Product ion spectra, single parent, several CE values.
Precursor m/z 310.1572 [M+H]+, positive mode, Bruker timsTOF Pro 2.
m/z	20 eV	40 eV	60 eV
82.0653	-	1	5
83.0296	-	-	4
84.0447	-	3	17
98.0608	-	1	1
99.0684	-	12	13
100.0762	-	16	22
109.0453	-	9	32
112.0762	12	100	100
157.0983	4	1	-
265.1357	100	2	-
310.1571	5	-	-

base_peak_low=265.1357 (C14H18FN2O2+); base_peak_high=112.0762 (C6H10NO+)
Fragments: 265.1357 C14H18FN2O2+, 112.0762 C6H10NO+, 109.0453 C7H6F+, 100.0762 C5H10NO+, 99.0684 C5H9NO+, 84.0447 C4H6NO+
Formula: C15H20FN3O3
Smiles: CC1OCCN(CC(=O)NCc2ccc(F)cc2)C1C(N)=O
